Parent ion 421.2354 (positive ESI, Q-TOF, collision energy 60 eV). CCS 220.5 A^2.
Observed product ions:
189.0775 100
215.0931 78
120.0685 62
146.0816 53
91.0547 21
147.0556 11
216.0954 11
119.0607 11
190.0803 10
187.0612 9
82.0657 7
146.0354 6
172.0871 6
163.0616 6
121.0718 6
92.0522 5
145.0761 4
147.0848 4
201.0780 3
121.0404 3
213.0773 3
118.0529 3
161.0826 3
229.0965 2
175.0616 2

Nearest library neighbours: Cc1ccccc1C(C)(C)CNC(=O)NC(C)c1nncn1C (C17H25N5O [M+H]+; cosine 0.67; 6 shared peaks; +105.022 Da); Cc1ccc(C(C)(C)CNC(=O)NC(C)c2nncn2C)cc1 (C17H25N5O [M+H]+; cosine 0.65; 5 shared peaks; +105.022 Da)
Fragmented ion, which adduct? [M+H]+
Candidate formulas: C23H28N6O2 (+1.8 ppm), C13H34F2N8OS2 (+3.8 ppm), C25H37FS2 (-9.4 ppm); 93 CHNOPSFCl formulas within 10 ppm
Proposed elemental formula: C23H28N6O2
Translate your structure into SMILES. CC(C)c1noc(-c2ccnc(N3CCN(CC(=O)NCc4ccccc4)CC3)c2)n1
Compound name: N-benzyl-2-(4-{4-[3-(propan-2-yl)-1,2,4-oxadiazol-5-yl]pyridin-2-yl}piperazin-1-yl)acetamide
